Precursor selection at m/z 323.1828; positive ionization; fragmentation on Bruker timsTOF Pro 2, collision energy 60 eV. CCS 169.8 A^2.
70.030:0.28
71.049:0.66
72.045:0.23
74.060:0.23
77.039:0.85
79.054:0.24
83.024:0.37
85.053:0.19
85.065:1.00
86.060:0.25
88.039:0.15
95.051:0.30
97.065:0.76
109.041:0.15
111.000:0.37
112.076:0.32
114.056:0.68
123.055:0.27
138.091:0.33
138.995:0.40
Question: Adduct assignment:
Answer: [M+H]+
Question: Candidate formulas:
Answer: C14H22N6O3 (+0.6 ppm), C12H27N4O4P (-4.6 ppm), C13H27ClN4O3 (-5.1 ppm), C11H26N6O3S (-9.9 ppm); 25 CHNOPSFCl formulas within 10 ppm
Question: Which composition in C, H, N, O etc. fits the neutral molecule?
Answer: C14H22N6O3
Question: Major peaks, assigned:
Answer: 97.065 C6H9O+; 85.065 C5H9O+; 77.039 C6H5+
Question: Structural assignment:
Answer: C1COC(C2CN(C(=O)NCc3nnnn3C3CC3)CCO2)C1
